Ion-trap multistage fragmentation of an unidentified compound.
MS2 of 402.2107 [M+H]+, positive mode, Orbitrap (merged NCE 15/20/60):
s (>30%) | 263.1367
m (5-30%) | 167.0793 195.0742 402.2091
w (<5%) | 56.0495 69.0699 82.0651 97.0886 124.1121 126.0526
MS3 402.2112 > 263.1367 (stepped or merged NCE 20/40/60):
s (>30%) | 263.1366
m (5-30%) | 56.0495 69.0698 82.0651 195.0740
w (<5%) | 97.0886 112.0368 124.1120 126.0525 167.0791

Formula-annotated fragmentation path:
C18H27F3N5O2+ -(C6H9N3O)-> C12H18F3N2O+
Formula	C18H26F3N5O2
Smiles	COc1nccnc1N(C)CC1CCN(C2CCN(CC(F)(F)F)C2=O)CC1
